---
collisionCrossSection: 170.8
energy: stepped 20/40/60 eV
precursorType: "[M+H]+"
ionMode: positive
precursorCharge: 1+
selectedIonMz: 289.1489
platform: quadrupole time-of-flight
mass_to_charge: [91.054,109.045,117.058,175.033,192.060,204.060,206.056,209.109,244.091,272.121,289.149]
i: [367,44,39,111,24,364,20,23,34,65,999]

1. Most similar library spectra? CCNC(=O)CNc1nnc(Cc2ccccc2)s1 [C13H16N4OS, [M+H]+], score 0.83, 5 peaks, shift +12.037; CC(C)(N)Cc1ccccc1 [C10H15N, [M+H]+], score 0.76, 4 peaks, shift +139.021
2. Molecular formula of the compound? C15H20N4S
3. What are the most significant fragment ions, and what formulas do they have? 204.060 C10H10N3S+, 175.033 C9H7N2S+, 91.054 C7H7+
4. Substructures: primary amine; benzene ring; pyrrolidine
5. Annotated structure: CC1(CN)CCN(c2nnc(Cc3ccccc3)s2)C1
6. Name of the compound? 1-[1-(5-benzyl-1,3,4-thiadiazol-2-yl)-3-methylpyrrolidin-3-yl]methanamine
